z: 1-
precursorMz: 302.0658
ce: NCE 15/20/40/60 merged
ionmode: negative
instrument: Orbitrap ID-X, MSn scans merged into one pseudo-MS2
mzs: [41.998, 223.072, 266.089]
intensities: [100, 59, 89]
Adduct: [M+Cl]-
Candidate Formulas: C10H21NO3S2 (+0.4 ppm), C10H13N5O4 (-1.3 ppm), C12H20Cl2FN (+2.7 ppm), C10H19ClFN3S (-3.1 ppm), C9H17NO8 (+3.7 ppm); 8 CHNOPSFCl formulas within 5 ppm
Formula: C10H13N5O4
Diagnostic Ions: 41.998 = cyanate
Class: Pyrimidine nucleosides / Pyrimidine 2,3-dideoxyribonucleosides
Smiles: c1c(C)c(=O)[nH]c(=O)n1C1CC(N=[N+]=[N-])C(CO)O1
Name: zidovudine [azt]
